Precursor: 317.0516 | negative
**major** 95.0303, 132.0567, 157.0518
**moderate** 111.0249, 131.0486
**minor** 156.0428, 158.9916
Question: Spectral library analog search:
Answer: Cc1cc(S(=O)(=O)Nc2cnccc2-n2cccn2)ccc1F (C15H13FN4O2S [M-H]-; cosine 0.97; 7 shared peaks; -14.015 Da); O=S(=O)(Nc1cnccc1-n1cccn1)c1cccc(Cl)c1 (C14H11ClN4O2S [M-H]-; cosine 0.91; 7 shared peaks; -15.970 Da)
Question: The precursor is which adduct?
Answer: [M-H]-
Question: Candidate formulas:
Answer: C12H14O10 (+0.6 ppm), C14H11FN4O2S (+0.6 ppm), C18H16Cl2O (+3.3 ppm), C7H16Cl2N6O4 (-6.7 ppm); 75 CHNOPSFCl formulas within 10 ppm
Question: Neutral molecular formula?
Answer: C14H11FN4O2S
Question: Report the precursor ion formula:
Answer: C14H10FN4O2S-
Question: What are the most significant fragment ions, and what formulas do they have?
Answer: 158.9916 C6H4FO2S-; 157.0518 C8H5N4-; 95.0303 C6H4F-
Question: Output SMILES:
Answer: O=S(=O)(Nc1cnccc1-n1cccn1)c1ccc(F)cc1
Question: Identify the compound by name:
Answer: 4-fluoro-N-[4-(1H-pyrazol-1-yl)pyridin-3-yl]benzene-1-sulfonamide
Question: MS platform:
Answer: Bruker timsTOF Pro 2
Question: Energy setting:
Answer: 60 eV
Question: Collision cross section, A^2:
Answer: 164.9
